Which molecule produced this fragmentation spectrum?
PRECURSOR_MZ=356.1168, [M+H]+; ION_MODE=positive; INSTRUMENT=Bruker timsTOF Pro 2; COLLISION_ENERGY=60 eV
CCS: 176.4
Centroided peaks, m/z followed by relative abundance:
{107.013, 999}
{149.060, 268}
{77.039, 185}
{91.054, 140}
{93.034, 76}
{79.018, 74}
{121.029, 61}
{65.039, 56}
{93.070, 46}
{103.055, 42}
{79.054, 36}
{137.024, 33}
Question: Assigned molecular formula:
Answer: C16H21NO6S
Question: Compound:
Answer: methyl 1-(3,4-dihydro-2H-1,5-benzodioxepine-7-sulfonyl)piperidine-2-carboxylate
Question: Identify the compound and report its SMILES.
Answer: COC(=O)C1CCCCN1S(=O)(=O)c1ccc2c(c1)OCCCO2
